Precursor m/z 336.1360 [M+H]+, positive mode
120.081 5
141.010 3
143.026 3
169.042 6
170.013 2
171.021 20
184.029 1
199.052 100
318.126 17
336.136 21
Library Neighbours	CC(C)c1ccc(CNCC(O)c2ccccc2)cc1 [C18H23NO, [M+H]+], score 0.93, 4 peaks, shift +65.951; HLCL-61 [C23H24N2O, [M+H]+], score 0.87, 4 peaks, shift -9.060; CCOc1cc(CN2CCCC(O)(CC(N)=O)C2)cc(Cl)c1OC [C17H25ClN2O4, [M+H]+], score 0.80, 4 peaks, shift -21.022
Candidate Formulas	C18H22ClNO3 (-0.3 ppm), C16H18FN3O4 (+1.8 ppm), C17H14FN7 (-2.2 ppm), C11H22ClN7OS (-2.3 ppm); 29 CHNOPSFCl formulas within 5 ppm
Formula	C18H22ClNO3
Fragments	318.126 C18H21ClNO2+, 199.052 C10H12ClO2+, 171.021 C8H8ClO2+, 169.042 C9H10ClO+, 120.081 C8H10N+
Groups	alcohol, methoxy, secondary amine, benzene ring, aryl chloride
Smiles	CCOc1c(CNCC(O)c2ccccc2)cc(Cl)cc1OC
Instrument	Orbitrap ID-X
Collision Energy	NCE 20
